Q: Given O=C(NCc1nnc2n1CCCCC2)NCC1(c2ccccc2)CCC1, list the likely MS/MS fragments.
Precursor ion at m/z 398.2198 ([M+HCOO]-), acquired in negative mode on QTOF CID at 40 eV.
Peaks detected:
95.0624 (0.04) [C5H7N2-] | 136.0880 (1.00) [C7H10N3-] | 165.1152 (0.22) [C8H13N4-] | 191.0923 (0.09) [C9H11N4O-] | 221.1213 (0.04) | 352.2117 (0.23) [C20H26N5O-]
Ion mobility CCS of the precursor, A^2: 199.8
